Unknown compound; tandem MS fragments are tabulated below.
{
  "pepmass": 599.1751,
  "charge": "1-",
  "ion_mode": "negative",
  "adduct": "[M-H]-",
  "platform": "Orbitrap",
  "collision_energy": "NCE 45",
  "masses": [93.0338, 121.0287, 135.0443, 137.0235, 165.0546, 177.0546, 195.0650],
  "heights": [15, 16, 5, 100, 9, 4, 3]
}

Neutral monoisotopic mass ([M-H]-): 599.1751 + 1.0073 = 600.1824 Da
Entry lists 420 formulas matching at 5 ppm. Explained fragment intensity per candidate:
C27H32N6O6S2 -0.2 ppm, 100%
C20H34Cl2N8O9 -0.3 ppm, 100%
C24H37ClO15 +0.5 ppm, 100%
C30H32O13 -3.2 ppm, 100%
Fragment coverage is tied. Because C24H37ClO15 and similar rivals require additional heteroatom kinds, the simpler C30H32O13 is chosen (-3.2 ppm; RDBE 15).
With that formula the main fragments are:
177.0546 C10H9O3-, loss of C20H22O10
165.0546 C9H9O3-, loss of C21H22O10
137.0235 C7H5O3-, loss of C23H26O10
135.0443 C8H7O2-, loss of C22H24O11
121.0287 C7H5O2-, loss of C23H26O11
93.0338 C6H5O-, loss of C24H26O12
Thus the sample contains Benzoyloxypaeoniflorin (C30H32O13), drawn as CC12CC3(O)OC(O1)C1(COC(=O)c4ccc(O)cc4)C3CC21OC1OC(COC(=O)c2ccccc2)C(O)C(O)C1O.
